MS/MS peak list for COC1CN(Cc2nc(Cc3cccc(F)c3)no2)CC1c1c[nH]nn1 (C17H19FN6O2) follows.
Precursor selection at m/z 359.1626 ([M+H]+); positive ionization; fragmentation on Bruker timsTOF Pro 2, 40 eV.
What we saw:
92.0500 <176>[C6H6N+]  94.0657 <262>  95.0631 <83>  121.0768 <265>  122.0844 <266>  124.0764 <232>  149.0830 <80>  181.1091 <1000>
Collision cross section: 181.5
